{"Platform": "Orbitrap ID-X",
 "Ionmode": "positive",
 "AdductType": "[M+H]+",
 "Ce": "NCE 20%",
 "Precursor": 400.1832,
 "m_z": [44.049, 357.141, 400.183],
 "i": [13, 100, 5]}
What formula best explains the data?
C22H23F2N3O2
Precursor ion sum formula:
C22H24F2N3O2+
Fragment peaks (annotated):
357.141 C20H19F2N2O2+, 44.049 C2H6N+
Which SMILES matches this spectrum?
CN1CC(C(=O)N2CCCN(c3ccc(F)c(F)c3)CC2)c2ccccc2C1=O
